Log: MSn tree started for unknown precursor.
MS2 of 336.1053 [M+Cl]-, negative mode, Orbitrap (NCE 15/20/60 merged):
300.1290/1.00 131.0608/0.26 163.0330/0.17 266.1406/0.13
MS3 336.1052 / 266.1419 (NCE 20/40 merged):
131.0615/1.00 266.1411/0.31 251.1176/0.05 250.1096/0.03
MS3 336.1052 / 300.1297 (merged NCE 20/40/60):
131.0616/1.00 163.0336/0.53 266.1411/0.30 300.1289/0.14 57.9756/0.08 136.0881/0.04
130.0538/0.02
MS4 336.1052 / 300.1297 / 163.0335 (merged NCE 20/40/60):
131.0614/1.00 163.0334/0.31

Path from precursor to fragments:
C15H19ClN5S-, minus ClH gives C15H18N5S-, minus C7H11N3 gives C8H7N2S-
FORMULA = C15H19N5S
SMILES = Cc1ccc(NC(=S)NN(C)c2nc(C)cnc2C)cc1
